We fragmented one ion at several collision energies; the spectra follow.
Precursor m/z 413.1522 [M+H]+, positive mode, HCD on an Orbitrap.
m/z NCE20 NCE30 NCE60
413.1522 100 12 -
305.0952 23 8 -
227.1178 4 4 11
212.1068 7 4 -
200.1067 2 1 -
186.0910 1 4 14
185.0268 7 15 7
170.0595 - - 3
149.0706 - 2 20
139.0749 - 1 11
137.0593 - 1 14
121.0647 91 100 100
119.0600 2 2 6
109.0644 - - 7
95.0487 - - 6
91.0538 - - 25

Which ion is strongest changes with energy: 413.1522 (C22H25N2O4S+) at the low end, 121.0647 (C8H9O+) at the high end.
Question: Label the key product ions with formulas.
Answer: 305.0952 C15H17N2O3S+, 227.1178 C14H15N2O+, 186.0910 C12H12NO+, 185.0268 C8H9O3S+, 121.0647 C8H9O+, 91.0538 C7H7+
Question: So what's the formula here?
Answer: C22H24N2O4S
Question: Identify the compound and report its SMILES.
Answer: c1(C2c3cccn3CCN2S(=O)(=O)c2ccc(OC)c(C)c2)ccc(OC)cc1
